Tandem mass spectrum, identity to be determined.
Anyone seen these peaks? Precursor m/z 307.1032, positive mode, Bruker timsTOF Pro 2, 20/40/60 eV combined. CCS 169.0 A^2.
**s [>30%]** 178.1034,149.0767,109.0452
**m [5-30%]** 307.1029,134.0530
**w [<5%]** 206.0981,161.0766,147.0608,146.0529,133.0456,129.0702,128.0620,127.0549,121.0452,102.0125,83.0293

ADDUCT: [M+H]+
PRECURSOR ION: C14H16FN4OS+
DIAGNOSTIC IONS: 109.0452 = fluorobenzyl
FORMULA: C14H15FN4OS
GROUPS: amide, tertiary amine, benzene ring, pyrrolidine, aryl fluoride
SMILES: O=C(CN1CCCC1c1cccc(F)c1)Nc1nncs1
NAME: 2-[2-(3-fluorophenyl)pyrrolidin-1-yl]-N-(1,3,4-thiadiazol-2-yl)acetamide
